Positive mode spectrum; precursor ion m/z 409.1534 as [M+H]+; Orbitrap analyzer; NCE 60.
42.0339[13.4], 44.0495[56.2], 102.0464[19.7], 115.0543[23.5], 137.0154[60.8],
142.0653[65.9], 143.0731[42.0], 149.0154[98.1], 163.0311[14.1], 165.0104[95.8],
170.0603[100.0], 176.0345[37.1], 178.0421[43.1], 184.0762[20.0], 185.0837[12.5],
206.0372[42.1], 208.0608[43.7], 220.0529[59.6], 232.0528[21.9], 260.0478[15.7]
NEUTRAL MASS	408.1452
CANDIDATE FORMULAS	C21H21ClN6O (-1.0 ppm), C20H25ClN2O5 (+2.3 ppm), C13H27F2N2O8P (-2.9 ppm), C17H29Cl2F3O3 (+3.8 ppm); 86 CHNOPSFCl formulas within 5 ppm
FORMULA	C20H25ClN2O5
PRECURSOR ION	C20H26ClN2O5+
FRAGMENTS	220.0529 C12H11ClNO+; 208.0608 C10H10NO4+; 206.0372 C11H9ClNO+; 178.0421 C10H9ClN+; 170.0603 C11H8NO+; 143.0731 C10H9N+; 142.0653 C10H8N+; 44.0495 C2H6N+
CLASS	Pyridines and derivatives / Hydropyridines
SMILES	CCOC(=O)C1=C(COCCN)NC(C)=C(C(=O)OC)C1c1ccccc1Cl
NAME	Levamlodipine
